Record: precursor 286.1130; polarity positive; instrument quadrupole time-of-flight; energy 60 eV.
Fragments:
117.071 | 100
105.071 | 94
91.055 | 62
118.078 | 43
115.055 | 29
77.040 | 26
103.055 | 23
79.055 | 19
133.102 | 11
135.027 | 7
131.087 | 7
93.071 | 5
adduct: [M+H]+
precursor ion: C14H16N5S+
diagnostic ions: 91.055 = benzyl/tropylium; 77.040 = phenyl
formula: C14H15N5S
rdbe: 10
smiles: CC(C)c1ccc(CSc2ccc3nnnn3n2)cc1
